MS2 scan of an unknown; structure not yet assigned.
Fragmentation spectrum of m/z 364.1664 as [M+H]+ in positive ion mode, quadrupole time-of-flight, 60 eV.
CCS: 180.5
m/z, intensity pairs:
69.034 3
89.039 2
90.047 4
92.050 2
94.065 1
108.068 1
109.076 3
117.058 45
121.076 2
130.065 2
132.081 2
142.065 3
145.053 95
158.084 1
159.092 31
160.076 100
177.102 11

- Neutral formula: C21H21N3O3
- Proposed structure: COc1ccc2[nH]cc(CC(=O)Nc3ccccc3N3CCCC3=O)c2c1
- Give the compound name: 2-(5-methoxy-1H-indol-3-yl)-N-[2-(2-oxopyrrolidin-1-yl)phenyl]acetamide
